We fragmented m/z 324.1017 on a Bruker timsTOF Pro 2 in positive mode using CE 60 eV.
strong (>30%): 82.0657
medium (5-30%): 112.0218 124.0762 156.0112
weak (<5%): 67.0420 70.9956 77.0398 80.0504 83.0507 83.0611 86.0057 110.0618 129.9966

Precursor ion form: [M+H]+
Which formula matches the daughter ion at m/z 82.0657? C5H8N+
Best-fit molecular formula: C14H17N3O4S
Degree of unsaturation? 8
SMILES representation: Cc1noc(C)c1C(C)C(=O)NC(C)c1ncc(C(=O)O)s1
